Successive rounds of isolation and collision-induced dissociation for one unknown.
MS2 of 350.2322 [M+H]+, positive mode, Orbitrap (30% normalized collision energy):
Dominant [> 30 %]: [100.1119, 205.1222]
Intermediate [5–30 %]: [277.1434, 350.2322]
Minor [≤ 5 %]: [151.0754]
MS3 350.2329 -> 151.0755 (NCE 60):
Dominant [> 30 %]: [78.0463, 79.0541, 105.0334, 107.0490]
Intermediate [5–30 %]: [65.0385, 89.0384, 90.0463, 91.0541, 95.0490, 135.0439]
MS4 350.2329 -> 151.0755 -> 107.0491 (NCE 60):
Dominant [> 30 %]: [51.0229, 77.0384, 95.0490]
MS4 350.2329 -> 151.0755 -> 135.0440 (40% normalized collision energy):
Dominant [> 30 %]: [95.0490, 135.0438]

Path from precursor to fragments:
C20H32NO4+ -(C11H21NO2)-> C9H11O2+ -(C2H4O)-> C7H7O+
C20H32NO4+ -(C11H21NO2)-> C9H11O2+ -(CH4)-> C8H7O2+
1. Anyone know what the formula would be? C20H31NO4
2. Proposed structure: CCN(CC)CCOC(=O)C1(c2ccc(OC)c(OC)c2)CCCC1
3. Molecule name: 2-(diethylamino)ethyl 1-(3,4-dimethoxyphenyl)cyclopentanecarboxylate
